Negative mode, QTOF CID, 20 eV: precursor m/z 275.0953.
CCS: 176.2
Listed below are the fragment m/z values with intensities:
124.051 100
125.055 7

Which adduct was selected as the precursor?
[M-H]-
What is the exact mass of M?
276.1023
Which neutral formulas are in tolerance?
C14H17N2O2P (-0.7 ppm), C13H13FN4O2 (+1.2 ppm), C12H18ClFN2O2 (-5.5 ppm), C10H19F3O3S (+6.8 ppm); 27 CHNOPSFCl formulas within 10 ppm
Composition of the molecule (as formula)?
C13H13FN4O2
State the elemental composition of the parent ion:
C13H12FN4O2-
Fragment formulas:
124.051 C5H6N3O-
Structural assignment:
COc1nccc(NC(=O)NCc2cccc(F)c2)n1
